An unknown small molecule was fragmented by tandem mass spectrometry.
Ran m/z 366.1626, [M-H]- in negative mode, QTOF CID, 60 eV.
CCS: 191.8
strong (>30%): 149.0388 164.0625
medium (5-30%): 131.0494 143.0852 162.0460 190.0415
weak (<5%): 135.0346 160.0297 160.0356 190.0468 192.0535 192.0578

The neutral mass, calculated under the [M-H]- assumption, is 366.1626 + 1.0073 = 367.1699 Da.
Searched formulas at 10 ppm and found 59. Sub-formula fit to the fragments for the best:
C21H22FN3O2 +0.7 ppm, 96%
C14H19F2N9O +4.9 ppm, 95%
C21H25N3OS -5.3 ppm, 95%
C16H25N5O3S +5.6 ppm, 95%
The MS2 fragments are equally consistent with C21H22FN3O2 and with C14H19F2N9O; C21H22FN3O2 is the formula (+0.7 ppm, RDBE 12).
The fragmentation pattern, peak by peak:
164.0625 C8H7FN3-, loss of C13H14O2
162.0460 C8H5FN3-, loss of C13H16O2
149.0388 C12H5-, loss of C9H16FN3O2
143.0852 C11H11-, loss of C10H10FN3O2
135.0346 C7H4FN2-, loss of C14H17NO2
131.0494 C9H7O-, loss of C12H14FN3O
Interpreted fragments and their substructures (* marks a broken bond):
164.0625 *Nc1nc2cc(F)ccc2n1C
162.0460 *Nc1nc2cc(F)ccc2n1C
135.0346 *c1nc2cc(F)ccc2n1*
Identification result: N-(5-fluoro-1-methyl-1H-1,3-benzodiazol-2-yl)-4-(4-methylphenyl)oxane-4-carboxamide (C21H22FN3O2) with SMILES N(C(=O)C1(c2ccc(C)cc2)CCOCC1)c1nc2cc(F)ccc2n1C.
